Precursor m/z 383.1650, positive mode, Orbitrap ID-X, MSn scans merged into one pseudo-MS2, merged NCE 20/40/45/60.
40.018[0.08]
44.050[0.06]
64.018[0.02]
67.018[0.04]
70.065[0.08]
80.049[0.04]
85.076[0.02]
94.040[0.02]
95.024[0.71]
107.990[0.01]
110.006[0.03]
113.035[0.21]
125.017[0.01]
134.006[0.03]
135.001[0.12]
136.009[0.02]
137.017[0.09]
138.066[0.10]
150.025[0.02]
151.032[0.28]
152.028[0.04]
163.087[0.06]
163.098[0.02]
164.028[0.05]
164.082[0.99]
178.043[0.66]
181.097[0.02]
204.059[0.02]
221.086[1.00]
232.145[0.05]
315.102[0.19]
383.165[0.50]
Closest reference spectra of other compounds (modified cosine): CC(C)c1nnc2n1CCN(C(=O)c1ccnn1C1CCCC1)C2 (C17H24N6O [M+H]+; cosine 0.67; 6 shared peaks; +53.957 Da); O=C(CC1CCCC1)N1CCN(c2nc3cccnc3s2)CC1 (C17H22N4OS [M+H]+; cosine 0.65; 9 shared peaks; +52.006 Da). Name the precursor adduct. [M+H]+. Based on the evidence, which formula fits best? C19H22N6OS. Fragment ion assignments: 221.086 C10H13N4S+; 164.082 C8H10N3O+; 95.024 C4H3N2O+. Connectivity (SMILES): O=C(c1ccnn1C1CCCC1)N1CCN(c2ncnc3ccsc23)CC1.
